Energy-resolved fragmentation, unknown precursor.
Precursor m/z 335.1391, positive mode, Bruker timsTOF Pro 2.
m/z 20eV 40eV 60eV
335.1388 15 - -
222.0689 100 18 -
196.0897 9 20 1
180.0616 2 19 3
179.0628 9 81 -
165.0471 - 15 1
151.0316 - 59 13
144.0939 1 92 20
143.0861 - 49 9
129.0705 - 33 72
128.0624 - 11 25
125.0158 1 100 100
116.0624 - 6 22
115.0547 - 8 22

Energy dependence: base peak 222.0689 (C12H13ClNO+) at low CE -> 125.0158 (C7H6Cl+) at high CE.
ADDUCT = [M+H]+
FRAGMENTS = 222.0689 C12H13ClNO+; 196.0897 C11H15ClN+; 179.0628 C11H12Cl+; 165.0471 C10H10Cl+; 151.0316 C9H8Cl+; 144.0939 C11H12+; 143.0861 C11H11+; 129.0705 C10H9+
FORMULA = C15H19ClN6O
SMILES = O=C(NCc1nnn(C)n1)N1CCC(c2cccc(Cl)c2)CC1
